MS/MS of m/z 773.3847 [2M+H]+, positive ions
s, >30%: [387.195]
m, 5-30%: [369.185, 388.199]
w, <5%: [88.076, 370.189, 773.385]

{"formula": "C18H30N2O5S", "precursor_ion": "C36H61N4O10S2+", "smiles": "O=C(CC12CC3CC(CC(O)(C3)C1)C2)NCCS(=O)(=O)N1CCOCC1", "instrument": "Bruker timsTOF Pro 2", "collision_energy": "20 eV", "ccs": "272.4"}
